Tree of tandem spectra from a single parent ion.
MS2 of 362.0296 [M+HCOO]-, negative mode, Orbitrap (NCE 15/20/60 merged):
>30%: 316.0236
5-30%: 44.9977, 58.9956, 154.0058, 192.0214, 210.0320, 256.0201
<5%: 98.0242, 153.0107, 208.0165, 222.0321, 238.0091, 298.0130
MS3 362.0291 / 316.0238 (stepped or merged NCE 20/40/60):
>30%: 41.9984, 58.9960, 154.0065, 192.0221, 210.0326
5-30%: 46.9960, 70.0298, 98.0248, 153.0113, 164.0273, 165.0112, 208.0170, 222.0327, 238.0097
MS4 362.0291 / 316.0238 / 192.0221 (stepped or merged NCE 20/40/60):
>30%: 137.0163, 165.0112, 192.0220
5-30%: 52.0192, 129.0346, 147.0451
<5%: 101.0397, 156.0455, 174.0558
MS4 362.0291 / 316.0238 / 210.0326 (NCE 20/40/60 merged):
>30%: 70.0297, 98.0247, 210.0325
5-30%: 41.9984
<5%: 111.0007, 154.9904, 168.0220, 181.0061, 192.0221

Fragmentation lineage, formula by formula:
C14H17ClNO4S2-, minus CH2O2 gives C13H15ClNO2S2-, minus C3H8OS2 gives C10H7ClNO-
C14H17ClNO4S2-, minus CH2O2 gives C13H15ClNO2S2-, minus C3H6S2 gives C10H9ClNO2-
FORMULA: C13H16ClNO2S2
SMILES: O=C(NCC1(O)CSCCSC1)c1cccc(Cl)c1
